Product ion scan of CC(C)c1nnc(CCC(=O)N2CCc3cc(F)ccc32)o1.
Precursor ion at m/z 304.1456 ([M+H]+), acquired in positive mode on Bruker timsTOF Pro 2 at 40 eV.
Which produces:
72.046 19
82.029 19
97.040 10
97.077 18
100.040 82
113.071 19
125.035 27
136.057 6
138.072 18
139.088 10
164.052 8
167.082 100
CCS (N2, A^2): 174.5
